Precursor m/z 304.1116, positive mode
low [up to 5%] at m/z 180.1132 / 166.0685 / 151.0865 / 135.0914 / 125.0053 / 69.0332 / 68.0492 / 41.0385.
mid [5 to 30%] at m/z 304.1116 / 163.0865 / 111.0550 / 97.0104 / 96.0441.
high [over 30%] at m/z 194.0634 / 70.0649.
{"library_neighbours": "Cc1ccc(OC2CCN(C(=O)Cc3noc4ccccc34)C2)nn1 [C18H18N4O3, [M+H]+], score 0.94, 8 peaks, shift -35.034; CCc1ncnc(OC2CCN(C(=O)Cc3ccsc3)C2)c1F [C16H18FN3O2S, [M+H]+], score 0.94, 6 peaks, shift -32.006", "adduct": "[M+H]+", "formula": "C15H17N3O2S", "precursor_ion": "C15H18N3O2S+", "fragments": "194.0634 C10H12NOS+, 163.0865 C9H11N2O+, 111.0550 C5H7N2O+, 97.0104 C5H5S+, 70.0649 C4H8N+", "smiles": "Cc1ccc(OC2CCN(C(=O)Cc3cccs3)C2)nn1", "instrument": "Orbitrap ID-X", "collision_energy": "stepped or merged NCE 20/30/60"}
